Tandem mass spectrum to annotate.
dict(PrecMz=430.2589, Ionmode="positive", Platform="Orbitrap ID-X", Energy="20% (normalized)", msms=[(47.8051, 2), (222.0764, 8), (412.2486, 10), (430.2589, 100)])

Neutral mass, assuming [M+H]+: 430.2589 - 1.0073 = 429.2516 Da.
Candidates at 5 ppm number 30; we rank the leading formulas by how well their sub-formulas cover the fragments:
C25H35NO5 +0.2 ppm, 90%
C18H35N7O3S -1.4 ppm, 90%
C20H36ClN5O3 +2.2 ppm, 90%
C18H32F5N5O -2.5 ppm, 90%
C19H36N5O4P +2.6 ppm, 90%
Coverage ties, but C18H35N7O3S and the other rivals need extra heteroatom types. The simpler C25H35NO5 is right (+0.2 ppm; RDBE 9).
Can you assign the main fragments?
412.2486 C25H34NO4+, loss of water (H2O)
222.0764 C11H12NO4+, loss of C14H24O
Structural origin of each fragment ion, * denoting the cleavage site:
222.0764 *Cc1c(O)cc2c(c1O*)CN(CCO)C2=O
What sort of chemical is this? Isoindolines
Which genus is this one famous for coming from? Stachybotrys
Record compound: Stachybotramide [C25H35NO5] c12cc(O)c3c(c1CN(CCO)C2=O)OC1(C3)C(C)CCC2C(C)(C)C(O)CCC21C
FYI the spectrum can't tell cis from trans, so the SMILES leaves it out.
